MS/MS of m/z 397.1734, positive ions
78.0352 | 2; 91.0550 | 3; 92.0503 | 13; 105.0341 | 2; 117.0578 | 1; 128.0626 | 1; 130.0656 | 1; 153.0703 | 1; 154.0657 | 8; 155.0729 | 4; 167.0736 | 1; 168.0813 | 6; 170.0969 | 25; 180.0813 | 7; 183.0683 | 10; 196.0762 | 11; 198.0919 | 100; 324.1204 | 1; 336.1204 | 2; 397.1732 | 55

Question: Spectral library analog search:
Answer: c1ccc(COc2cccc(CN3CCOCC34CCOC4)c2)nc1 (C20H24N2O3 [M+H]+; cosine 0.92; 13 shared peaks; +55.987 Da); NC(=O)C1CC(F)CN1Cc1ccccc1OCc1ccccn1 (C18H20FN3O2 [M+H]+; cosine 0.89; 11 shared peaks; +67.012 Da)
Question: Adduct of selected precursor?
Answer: [M+H]+
Question: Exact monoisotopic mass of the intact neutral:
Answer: 396.1649
Question: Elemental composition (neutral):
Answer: C23H22F2N2O2
Question: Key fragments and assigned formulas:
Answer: 198.0919 C13H12NO+; 196.0762 C13H10NO+; 183.0683 C12H9NO+; 180.0813 C13H10N+; 170.0969 C12H12N+; 168.0813 C12H10N+; 155.0729 C11H9N+
Question: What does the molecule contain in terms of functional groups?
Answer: tertiary amine; benzene ring; pyridine; morpholine; aryl fluoride
Question: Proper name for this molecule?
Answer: 2-(2,4-difluorophenyl)-4-({3-[(pyridin-2-yl)methoxy]phenyl}methyl)morpholine
Question: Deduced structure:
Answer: Fc1ccc(C2CN(Cc3cccc(OCc4ccccn4)c3)CCO2)c(F)c1
Question: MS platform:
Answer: Bruker timsTOF Pro 2
Question: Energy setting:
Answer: stepped 20/40/60 eV
Question: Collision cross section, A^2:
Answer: 190.5
